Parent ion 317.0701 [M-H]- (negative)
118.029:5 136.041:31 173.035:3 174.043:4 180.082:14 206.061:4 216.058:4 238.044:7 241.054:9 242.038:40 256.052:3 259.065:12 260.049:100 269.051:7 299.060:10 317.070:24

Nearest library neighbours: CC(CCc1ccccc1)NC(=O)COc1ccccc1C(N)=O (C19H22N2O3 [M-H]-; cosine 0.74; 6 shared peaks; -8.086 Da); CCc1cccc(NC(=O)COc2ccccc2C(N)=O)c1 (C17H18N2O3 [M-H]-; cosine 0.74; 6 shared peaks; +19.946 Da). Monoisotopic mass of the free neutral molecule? 318.0771. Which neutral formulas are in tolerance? C16H15ClN2O3 (+0.8 ppm), C10H18F3N2O2PS (-1.6 ppm), C13H16ClFN2O4 (-2.8 ppm), C9H20ClN2O6P (+8.3 ppm); 76 CHNOPSFCl formulas within 10 ppm. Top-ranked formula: C16H15ClN2O3. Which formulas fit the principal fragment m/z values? 299.060 C16H12ClN2O2-, 174.043 C9H6N2O2-, 173.035 C9H5N2O2-, 136.041 C7H6NO2-, 118.029 C7H4NO-. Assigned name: 2-({[(3-chlorophenyl)methyl]carbamoyl}methoxy)benzamide. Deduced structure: NC(=O)c1ccccc1OCC(=O)NCc1cccc(Cl)c1. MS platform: Bruker timsTOF Pro 2. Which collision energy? stepped 20/40/60 eV. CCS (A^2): 174.8.
